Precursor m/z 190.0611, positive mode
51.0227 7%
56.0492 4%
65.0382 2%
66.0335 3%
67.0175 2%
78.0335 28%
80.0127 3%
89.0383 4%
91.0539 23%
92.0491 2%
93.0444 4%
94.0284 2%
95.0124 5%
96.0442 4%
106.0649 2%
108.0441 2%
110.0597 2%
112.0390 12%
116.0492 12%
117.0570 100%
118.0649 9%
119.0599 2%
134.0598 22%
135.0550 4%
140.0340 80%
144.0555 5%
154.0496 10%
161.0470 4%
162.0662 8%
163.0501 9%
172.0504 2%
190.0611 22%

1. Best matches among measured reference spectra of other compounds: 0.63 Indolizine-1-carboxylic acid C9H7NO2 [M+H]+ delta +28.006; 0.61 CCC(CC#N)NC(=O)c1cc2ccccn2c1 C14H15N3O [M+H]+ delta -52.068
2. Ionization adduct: [M+H]+
3. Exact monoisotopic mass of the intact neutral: 189.0538
4. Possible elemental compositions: C9H7N3O2 (0.0 ppm), C6H11ClF3N (+3.2 ppm), C4H10F3N3S (-4.9 ppm)
5. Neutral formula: C9H7N3O2
6. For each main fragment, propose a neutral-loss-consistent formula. 162.0662 C8H8N3O+, 144.0555 C8H6N3+, 96.0442 C5H6NO+, 78.0335 C5H4N+
7. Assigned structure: O=C(O)c1ccc(-n2cccn2)nc1
8. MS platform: Orbitrap ID-X
9. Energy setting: NCE 45
